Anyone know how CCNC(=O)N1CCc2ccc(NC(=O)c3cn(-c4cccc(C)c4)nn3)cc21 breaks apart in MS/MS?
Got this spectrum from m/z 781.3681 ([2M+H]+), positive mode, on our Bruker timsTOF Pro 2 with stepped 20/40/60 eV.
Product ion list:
Large (over 30%) | 292.145	391.189
Medium (5 to 30%) | 175.087	290.130
Small (up to 5%) | 161.072	173.072	186.079	264.150	320.151
Ion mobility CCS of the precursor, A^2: 285.5
